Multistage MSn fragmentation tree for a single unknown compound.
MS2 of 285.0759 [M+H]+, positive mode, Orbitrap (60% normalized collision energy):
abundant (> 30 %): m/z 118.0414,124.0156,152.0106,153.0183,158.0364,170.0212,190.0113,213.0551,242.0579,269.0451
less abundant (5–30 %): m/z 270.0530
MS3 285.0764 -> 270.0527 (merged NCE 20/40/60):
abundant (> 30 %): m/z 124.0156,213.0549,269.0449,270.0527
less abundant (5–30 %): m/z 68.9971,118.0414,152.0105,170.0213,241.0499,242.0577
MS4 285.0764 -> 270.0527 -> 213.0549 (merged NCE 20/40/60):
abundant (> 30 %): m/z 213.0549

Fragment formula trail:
C16H13O5+ -(CH3)-> C15H10O5+
- What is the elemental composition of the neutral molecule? C16H12O5
- Predicted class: Isoflavonoids / O-methylated isoflavonoids
- How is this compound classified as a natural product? Shikimates and Phenylpropanoids; Isoflavonoids
- Write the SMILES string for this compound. COc1ccc(-c2coc3cc(O)cc(O)c3c2=O)cc1
- Proposed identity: biochanin A
